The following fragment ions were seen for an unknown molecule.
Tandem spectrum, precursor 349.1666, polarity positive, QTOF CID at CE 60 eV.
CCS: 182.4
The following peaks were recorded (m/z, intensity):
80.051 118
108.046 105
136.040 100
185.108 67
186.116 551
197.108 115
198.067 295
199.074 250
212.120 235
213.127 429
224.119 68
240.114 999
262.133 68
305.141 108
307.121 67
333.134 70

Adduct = [M+H]+
Formula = C20H20N4O2
Groups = amide; benzene ring; pyridine; imidazole
Smiles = Cn1ccc(C(=O)Nc2cccc(-c3cn4c(n3)CCCC4)c2)cc1=O
